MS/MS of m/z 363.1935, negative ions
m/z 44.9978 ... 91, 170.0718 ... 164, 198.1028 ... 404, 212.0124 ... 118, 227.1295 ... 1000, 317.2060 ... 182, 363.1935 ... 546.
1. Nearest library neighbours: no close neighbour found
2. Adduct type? [M-H]-
3. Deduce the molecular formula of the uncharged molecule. C20H24N6O
4. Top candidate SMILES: CC(C)(C(=O)N1CCC(c2nc(-c3ccccc3)n[nH]2)CC1)c1cnc[nH]1
5. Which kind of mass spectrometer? Orbitrap ID-X
6. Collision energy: 45% (normalized)
